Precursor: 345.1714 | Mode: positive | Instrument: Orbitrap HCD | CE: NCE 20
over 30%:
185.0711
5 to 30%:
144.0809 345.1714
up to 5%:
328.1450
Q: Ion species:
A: [M+H]+
Q: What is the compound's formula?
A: C21H20N4O
Q: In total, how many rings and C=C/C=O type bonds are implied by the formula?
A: 14
Q: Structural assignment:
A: Cc1cnn(-c2ccccc2)c1C(=O)NCCc1c[nH]c2ccccc12
